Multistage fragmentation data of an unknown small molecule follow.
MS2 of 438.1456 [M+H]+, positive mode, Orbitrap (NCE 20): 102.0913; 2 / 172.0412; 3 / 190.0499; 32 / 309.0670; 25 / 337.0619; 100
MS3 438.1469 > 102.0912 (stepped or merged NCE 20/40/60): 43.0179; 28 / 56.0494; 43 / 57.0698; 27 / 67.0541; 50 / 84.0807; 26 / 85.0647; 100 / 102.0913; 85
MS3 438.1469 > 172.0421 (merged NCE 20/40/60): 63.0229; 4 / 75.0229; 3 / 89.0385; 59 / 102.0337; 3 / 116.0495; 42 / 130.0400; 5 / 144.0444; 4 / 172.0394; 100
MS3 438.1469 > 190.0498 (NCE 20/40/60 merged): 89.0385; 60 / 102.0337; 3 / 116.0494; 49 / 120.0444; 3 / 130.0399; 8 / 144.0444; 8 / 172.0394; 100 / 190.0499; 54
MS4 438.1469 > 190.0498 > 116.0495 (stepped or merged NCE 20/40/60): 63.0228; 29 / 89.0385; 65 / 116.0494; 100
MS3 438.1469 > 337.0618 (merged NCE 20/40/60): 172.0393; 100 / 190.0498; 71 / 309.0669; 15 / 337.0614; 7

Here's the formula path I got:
C23H21FN3O5+ -(C18H9FN2O4)-> C5H12NO+
C23H21FN3O5+ -(C5H11NO)-> C18H10FN2O4+
Question: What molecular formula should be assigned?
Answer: C23H20FN3O5
Question: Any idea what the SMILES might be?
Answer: O=C(Cn1c(=O)n(-c2ccc(F)cc2)c(=O)c2oc3ccccc3c21)NCC1CCCO1
